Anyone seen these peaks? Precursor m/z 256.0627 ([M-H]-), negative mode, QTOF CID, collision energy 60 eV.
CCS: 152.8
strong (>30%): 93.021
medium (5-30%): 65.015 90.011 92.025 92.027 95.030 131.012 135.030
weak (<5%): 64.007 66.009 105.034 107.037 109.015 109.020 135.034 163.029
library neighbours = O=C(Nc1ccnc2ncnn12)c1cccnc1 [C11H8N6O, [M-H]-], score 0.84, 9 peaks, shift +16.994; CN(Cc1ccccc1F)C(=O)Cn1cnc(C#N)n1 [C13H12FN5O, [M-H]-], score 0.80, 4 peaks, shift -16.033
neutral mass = 257.0713
candidate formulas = C7H17ClN3O3P (+1.4 ppm), C12H8FN5O (-5.1 ppm), C9H9F2N5O2 (-9.5 ppm), C9H11F4NO3 (+9.6 ppm); 23 CHNOPSFCl formulas within 10 ppm
formula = C12H8FN5O
smiles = O=C(Nc1ccnc2ncnn12)c1ccc(F)cc1
name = 4-fluoro-N-{[1,2,4]triazolo[1,5-a]pyrimidin-7-yl}benzamide
